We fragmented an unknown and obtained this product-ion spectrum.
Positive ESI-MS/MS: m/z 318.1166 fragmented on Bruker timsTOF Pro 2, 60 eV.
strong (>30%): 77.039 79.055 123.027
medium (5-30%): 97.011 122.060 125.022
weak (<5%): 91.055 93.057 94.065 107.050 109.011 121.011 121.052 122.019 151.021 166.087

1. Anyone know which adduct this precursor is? [M+H]+
2. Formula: C17H19NO3S
3. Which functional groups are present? amide; methoxy; benzene ring; thiophene
4. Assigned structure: COc1cc(C)c(NC(=O)c2sccc2C2CC2)cc1OC
5. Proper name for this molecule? 3-cyclopropyl-N-(4,5-dimethoxy-2-methylphenyl)thiophene-2-carboxamide
